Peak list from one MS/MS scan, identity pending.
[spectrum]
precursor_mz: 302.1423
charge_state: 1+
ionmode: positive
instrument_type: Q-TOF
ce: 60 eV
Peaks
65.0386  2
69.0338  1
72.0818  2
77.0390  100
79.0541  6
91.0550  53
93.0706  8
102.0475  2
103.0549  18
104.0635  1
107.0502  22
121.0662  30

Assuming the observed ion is [M+H]+, M is 302.1423 - 1.0073 = 301.1350 Da.
formula_candidates=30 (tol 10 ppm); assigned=C14H23NO4S; error=+0.8 ppm; rdbe=4
Fragment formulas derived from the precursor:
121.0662 C8H9O+, loss of C6H15NO3S
103.0549 C8H7+, loss of C6H17NO4S
93.0706 C7H9+, loss of C7H15NO4S
91.0550 C7H7+, loss of C7H17NO4S
77.0390 C6H5+, loss of C8H19NO4S; phenyl
Candidate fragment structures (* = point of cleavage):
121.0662 *Oc1cc(*)c(C)cc1C
103.0549 *c1cc(*)c(C)cc1C
Identified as CCOc1cc(S(=O)(=O)NC(CC)CO)c(C)cc1C (molecular formula C14H23NO4S).
Stereo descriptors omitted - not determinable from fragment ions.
